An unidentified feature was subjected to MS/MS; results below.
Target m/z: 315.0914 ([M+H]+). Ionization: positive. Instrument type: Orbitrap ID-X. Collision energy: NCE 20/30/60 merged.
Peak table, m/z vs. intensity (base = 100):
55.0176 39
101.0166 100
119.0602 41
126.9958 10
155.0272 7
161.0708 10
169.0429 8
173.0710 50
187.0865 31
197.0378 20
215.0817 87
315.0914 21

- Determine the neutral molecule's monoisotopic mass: 314.0837
- Identify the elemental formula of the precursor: C15H15N4O2S+
- Note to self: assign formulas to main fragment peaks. 215.0817 C12H11N2O2+; 187.0865 C11H11N2O+; 173.0710 C10H9N2O+; 161.0708 C9H9N2O+; 126.9958 C4H3N2OS+; 119.0602 C7H7N2+; 101.0166 C3H5N2S+; 55.0176 C3H3O+
- Which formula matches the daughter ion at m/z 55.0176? C3H3O+
- What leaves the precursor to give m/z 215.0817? C3H4N2S
- What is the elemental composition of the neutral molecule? C15H14N4O2S
- Determine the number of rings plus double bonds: 11
- What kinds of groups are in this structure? amide; benzene ring; thiazole
- Name: 4-(3-phenyl-1,2,4-oxadiazol-5-yl)-N-(1,3-thiazol-2-yl)butanamide
- Annotation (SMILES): O=C(CCCc1nc(-c2ccccc2)no1)Nc1nccs1
